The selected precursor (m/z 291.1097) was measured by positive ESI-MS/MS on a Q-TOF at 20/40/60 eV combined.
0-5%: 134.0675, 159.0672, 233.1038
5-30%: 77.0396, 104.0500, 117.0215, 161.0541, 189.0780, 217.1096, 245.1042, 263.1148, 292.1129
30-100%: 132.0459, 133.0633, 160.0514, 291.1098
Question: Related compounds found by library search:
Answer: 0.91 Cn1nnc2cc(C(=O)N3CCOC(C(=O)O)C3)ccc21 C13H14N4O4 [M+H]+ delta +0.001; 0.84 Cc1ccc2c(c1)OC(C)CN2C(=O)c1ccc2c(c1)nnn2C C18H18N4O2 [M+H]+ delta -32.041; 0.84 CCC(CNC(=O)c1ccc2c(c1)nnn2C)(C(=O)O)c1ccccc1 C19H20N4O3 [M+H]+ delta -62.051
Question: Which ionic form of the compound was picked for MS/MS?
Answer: [M+H]+
Question: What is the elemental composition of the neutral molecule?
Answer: C13H14N4O4
Question: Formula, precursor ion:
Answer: C13H15N4O4+
Question: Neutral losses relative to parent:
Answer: CH2O2 (formic acid (or H2O + CO)) to 245.1042
Question: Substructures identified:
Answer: carboxylic acid, amide, benzene ring
Question: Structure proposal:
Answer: c12cc(C(=O)NC3CCOC3C(=O)O)ccc1n(C)nn2
